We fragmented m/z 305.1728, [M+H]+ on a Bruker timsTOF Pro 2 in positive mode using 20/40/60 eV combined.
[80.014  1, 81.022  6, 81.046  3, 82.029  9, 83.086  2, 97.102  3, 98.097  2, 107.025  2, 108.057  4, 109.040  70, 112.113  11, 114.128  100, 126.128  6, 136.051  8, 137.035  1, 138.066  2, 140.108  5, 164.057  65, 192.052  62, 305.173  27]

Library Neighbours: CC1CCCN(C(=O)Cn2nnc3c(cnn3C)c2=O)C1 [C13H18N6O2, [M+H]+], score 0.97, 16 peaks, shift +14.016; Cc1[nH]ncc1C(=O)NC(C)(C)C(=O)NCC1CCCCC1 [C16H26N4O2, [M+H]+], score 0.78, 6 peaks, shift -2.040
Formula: C14H20N6O2
Precursor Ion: C14H21N6O2+
Smiles: CC1CC(C)CN(C(=O)Cn2nnc3c(cnn3C)c2=O)C1
Name: 3-[2-(3,5-dimethylpiperidin-1-yl)-2-oxoethyl]-7-methyl-3H,4H,7H-pyrazolo[3,4-d][1,2,3]triazin-4-one
